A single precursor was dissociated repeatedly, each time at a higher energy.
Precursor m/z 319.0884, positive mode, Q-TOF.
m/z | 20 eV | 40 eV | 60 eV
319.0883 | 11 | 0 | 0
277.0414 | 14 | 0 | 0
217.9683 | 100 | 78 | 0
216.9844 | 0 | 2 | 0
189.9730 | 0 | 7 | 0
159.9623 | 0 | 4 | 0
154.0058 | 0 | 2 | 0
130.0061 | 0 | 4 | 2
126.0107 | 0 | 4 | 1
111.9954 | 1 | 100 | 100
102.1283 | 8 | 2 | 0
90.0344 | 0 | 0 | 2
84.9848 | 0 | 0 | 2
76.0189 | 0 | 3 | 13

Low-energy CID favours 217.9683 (C7H5ClNO3S+), whereas high-energy CID favours 111.9954 (C5H3ClN+).
Ion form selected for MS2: [M+H]+
For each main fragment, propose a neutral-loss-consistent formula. 277.0414 C10H14ClN2O3S+, 217.9683 C7H5ClNO3S+, 111.9954 C5H3ClN+, 76.0189 C5H2N+
What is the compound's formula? C13H19ClN2O3S
Structure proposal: CC(C)N(C(=O)CS(=O)(=O)c1ncccc1Cl)C(C)C
What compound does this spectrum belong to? 2-[(3-chloropyridin-2-yl)sulfonyl]-N,N-bis(propan-2-yl)acetamide
